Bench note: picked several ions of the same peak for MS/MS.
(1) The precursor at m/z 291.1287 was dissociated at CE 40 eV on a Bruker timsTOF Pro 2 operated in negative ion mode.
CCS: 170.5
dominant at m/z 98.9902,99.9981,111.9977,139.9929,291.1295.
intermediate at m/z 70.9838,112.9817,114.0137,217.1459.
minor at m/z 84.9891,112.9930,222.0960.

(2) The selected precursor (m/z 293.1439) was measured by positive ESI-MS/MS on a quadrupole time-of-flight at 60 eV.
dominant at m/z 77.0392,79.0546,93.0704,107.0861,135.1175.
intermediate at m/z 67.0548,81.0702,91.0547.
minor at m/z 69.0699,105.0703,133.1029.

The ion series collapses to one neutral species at 292.1360 from 291.1287 as [M-H]-, 292.1366 from 293.1439 as [M+H]+.
FORMULA	C14H20N4OS
FRAGMENTS	from the [M+H]+ precursor, 135.1175 C10H15+; 107.0861 C8H11+; 93.0704 C7H9+; 81.0702 C6H9+; 79.0546 C6H7+
SMILES	O=C(CSc1nnc[nH]1)NC12CC3CC(CC(C3)C1)C2
